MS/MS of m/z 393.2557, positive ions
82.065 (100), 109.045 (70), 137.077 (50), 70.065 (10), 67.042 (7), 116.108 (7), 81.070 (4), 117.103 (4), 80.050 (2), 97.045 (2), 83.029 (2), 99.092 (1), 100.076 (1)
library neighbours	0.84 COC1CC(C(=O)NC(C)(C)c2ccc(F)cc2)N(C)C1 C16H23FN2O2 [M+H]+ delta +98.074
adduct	[M+H]+
formula	C22H33FN2O3
precursor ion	C22H34FN2O3+
diagnostic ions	109.045 = fluorobenzyl; 70.065 = pyrrolinium (proline/pyrrolidine immonium)
name	N-({1-[3-(4-fluorophenyl)-3-methylbutanoyl]-3-hydroxypyrrolidin-3-yl}methyl)-4-methylpentanamide
smiles	C1(O)(CNC(=O)CCC(C)C)CCN(C(=O)CC(C)(C)c2ccc(F)cc2)C1
instrument	Bruker timsTOF Pro 2
collision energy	60 eV
ccs	200.0
